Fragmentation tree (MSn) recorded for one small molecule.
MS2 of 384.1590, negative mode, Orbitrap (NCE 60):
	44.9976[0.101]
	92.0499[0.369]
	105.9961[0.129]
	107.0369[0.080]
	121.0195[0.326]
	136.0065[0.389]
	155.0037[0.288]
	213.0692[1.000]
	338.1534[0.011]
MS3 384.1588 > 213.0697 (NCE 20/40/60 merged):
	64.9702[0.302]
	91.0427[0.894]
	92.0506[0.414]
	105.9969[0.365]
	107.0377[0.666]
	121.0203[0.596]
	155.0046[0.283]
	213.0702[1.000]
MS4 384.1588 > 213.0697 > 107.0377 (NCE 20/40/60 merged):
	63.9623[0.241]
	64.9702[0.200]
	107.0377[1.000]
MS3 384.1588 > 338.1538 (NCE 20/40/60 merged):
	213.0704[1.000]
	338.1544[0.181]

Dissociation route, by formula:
C17H26N3O5S- -(C8H13NO3)-> C9H13N2O2S- -(C3H8NOS)-> C6H5NO-
C17H26N3O5S- -(CH2O2)-> C16H24N3O3S-
1. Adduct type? [M+HCOO]-
2. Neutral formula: C16H25N3O3S
3. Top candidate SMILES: CC(C)NS(=O)(=O)c1ccc(NC(=O)NC2CCCCC2)cc1
